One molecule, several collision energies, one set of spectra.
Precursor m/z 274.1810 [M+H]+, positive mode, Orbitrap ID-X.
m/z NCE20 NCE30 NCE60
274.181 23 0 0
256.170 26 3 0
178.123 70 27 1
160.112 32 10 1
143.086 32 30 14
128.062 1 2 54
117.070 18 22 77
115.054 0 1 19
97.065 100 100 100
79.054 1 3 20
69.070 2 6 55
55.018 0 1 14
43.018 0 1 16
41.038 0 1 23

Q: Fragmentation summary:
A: 256.170 C17H22NO+, 178.123 C11H16NO+, 160.112 C11H14N+, 143.086 C11H11+, 128.062 C10H8+, 117.070 C9H9+, 115.054 C9H7+, 97.065 C6H9O+
Q: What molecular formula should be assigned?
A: C17H23NO2
Q: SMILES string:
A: CC1(C)CC1C(=O)NCC1CCC(c2ccccc2)O1
